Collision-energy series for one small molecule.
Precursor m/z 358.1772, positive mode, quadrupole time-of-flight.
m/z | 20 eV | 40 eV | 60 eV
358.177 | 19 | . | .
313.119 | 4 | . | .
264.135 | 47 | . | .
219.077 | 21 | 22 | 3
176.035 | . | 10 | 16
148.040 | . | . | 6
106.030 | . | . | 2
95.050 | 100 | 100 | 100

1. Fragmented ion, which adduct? [M+H]+
2. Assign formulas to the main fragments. 264.135 C13H18N3O3+; 219.077 C11H11N2O3+; 176.035 C9H6NO3+; 95.050 C6H7O+
3. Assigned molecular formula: C19H23N3O4
4. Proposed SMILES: c12cc(C(=O)N(CCN(C)C)Cc3ccc(C)o3)ccc1OCC(=O)N2
